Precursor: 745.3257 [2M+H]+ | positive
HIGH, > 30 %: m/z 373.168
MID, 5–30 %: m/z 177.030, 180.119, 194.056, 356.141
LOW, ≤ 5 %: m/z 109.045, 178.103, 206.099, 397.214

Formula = C19H21FN4O3
Fragments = 373.168 C19H22FN4O3+; 356.141 C19H19FN3O3+; 194.056 C8H8N3O3+; 180.119 C11H15FN+; 177.030 C8H5N2O3+
Name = 5-({2-[(3-fluorophenyl)methyl]pyrrolidine-1-carbonyl}amino)-2-methoxypyridine-3-carboxamide
Smiles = c1ccc(F)cc1CC1CCCN1C(=O)Nc1cnc(OC)c(C(N)=O)c1
Instrument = Bruker timsTOF Pro 2
Collision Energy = stepped 20/40/60 eV
Ccs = 257.1
